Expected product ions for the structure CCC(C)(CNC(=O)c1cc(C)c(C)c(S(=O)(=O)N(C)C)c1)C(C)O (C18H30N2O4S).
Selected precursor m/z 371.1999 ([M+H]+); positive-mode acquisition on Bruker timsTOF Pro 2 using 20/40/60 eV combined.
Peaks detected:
103.055 : 117 [C8H7+]; 105.070 : 46 [C8H9+]; 119.050 : 54; 131.050 : 80 [C9H7O+]; 133.065 : 93 [C9H9O+]; 148.076 : 68 [C9H10NO+]; 149.006 : 92 [C8H5OS+]; 166.009 : 128 [C8H6O2S+]; 167.016 : 75 [C8H7O2S+]; 195.011 : 112 [C9H7O3S+]; 197.025 : 78 [C9H9O3S+]; 240.069 : 1000 [C11H14NO3S+]; 242.067 : 64; 257.096 : 119 [C11H17N2O3S+]; 353.190 : 398 [C18H29N2O3S+]; 371.200 : 116 [C18H31N2O4S+]
Ion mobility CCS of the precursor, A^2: 194.8
